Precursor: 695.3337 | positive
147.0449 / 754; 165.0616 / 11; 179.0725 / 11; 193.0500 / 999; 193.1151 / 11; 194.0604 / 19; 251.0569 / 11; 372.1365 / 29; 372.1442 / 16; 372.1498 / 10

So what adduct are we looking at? [2M+H]+. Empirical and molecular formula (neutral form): C21H21N3O2. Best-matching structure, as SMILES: N#Cc1ccccc1N1CCCN(C(=O)c2ccc3c(c2)CCO3)CC1. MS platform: Bruker timsTOF Pro 2. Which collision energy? 60 eV. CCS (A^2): 252.5.
